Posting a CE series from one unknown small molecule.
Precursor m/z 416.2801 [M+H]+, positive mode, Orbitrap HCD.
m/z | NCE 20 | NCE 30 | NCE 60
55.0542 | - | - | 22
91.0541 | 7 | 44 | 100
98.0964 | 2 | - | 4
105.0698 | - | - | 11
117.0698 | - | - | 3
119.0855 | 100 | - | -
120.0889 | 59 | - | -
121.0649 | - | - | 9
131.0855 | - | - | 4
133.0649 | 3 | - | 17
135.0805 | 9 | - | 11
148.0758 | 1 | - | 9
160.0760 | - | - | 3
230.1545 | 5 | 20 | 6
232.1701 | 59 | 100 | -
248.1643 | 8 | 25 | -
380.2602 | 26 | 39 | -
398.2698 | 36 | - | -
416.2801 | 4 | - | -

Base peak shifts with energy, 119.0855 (C9H11+) first, then 91.0541 (C7H7+) at the top of the ramp.
Major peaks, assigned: 398.2698 C25H36NO3+; 380.2602 C25H34NO2+; 248.1643 C15H22NO2+; 232.1701 C15H22NO+; 230.1545 C15H20NO+; 135.0805 C9H11O+; 133.0649 C9H9O+; 119.0855 C9H11+. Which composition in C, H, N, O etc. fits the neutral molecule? C25H37NO4. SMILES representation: OCc1cc(C(O)CNCCCCCCOCCCCc2ccccc2)ccc1O. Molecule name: salmeterol.
